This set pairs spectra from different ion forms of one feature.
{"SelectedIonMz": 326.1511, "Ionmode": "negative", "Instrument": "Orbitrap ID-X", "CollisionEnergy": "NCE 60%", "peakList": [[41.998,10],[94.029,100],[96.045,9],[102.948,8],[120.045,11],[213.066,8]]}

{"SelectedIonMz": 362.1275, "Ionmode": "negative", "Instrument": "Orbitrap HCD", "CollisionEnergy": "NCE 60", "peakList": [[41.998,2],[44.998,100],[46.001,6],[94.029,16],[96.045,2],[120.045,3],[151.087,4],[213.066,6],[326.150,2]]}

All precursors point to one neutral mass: 327.1584 from 326.1511 as [M-H]-, 327.1581 from 362.1275 as [M+Cl]-.
Q: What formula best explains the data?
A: C18H21N3O3
Q: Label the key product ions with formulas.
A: from the [M+Cl]- precursor, 213.066 C12H9N2O2-; 94.029 C5H4NO-
Q: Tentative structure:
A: O=C(Nc1ccccc1)c1ccc(=O)n(CCN2CCOCC2)c1
Q: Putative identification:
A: 1-[2-(MORPHOLIN-4-YL)ETHYL]-6-OXO-N-PHENYL-1,6-DIHYDROPYRIDINE-3-CARBOXAMIDE
